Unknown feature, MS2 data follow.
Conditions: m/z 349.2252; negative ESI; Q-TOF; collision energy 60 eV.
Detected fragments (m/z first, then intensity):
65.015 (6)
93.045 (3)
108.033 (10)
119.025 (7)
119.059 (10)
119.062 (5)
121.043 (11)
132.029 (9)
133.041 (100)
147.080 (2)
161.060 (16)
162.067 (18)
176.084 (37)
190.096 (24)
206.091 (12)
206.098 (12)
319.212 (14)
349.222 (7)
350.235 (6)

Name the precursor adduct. [M-H]-. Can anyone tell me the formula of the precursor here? C18H29N4O3-. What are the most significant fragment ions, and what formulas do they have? 319.212 C17H27N4O2-; 176.084 C9H10N3O-; 162.067 C8H8N3O-; 133.041 C7H5N2O-; 121.043 C6H5N2O-; 119.025 C6H3N2O-; 108.033 C5H4N2O-; 65.015 C3HN2-. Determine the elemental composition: C18H30N4O3. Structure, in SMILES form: [nH]1cc(C(=O)N(C)CCN2CC(C)OC(C)C2)c(C2CCOCC2)n1.
